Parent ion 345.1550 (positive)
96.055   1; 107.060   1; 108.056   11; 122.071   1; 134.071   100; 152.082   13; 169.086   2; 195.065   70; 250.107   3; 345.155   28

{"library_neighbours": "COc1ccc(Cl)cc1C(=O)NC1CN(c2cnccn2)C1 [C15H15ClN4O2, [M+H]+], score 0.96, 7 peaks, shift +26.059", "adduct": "[M+H]+", "formula": "C17H20N4O4", "fragments": "195.065 C10H11O4+, 134.071 C7H8N3+, 108.056 C5H6N3+", "smiles": "COc1cc(C(=O)NC2CN(c3cnccn3)C2)cc(OC)c1OC", "instrument": "Orbitrap ID-X", "collision_energy": "NCE 30"}
